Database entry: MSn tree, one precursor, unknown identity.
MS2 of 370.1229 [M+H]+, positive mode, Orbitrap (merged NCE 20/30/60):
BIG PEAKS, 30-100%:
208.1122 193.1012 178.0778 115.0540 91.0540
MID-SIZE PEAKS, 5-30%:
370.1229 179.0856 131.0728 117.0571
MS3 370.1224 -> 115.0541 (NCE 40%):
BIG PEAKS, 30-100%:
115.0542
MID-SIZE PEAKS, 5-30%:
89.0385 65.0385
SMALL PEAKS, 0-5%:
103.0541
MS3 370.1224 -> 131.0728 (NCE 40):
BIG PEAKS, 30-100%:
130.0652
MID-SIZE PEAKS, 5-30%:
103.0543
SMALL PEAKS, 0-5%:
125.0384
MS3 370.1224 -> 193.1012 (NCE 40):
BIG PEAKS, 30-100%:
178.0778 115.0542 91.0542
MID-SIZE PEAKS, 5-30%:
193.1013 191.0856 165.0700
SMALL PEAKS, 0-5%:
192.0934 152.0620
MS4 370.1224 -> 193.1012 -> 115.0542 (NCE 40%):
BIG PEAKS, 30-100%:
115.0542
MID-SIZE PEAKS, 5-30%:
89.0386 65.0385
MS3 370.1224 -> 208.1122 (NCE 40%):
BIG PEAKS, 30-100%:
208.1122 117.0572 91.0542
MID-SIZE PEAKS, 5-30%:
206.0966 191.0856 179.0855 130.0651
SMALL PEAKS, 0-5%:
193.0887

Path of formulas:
C19H20N3O3S+ -(C10H13N3O3S)-> C9H7+
C19H20N3O3S+ -(C10H11N2O3S)-> C9H9N+
C19H20N3O3S+ -(C4H7N3O3S)-> C15H13+ -(C6H6)-> C9H7+
C19H20N3O3S+ -(C4H6N2O3S)-> C15H14N+
Formula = C19H19N3O3S
Smiles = Nc1noc(C)c1S(=O)(=O)N1Cc2ccccc2C(c2ccccc2)C1
Name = 5-methyl-4-[(4-phenyl-1,2,3,4-tetrahydroisoquinolin-2-yl)sulfonyl]-1,2-oxazol-3-amine
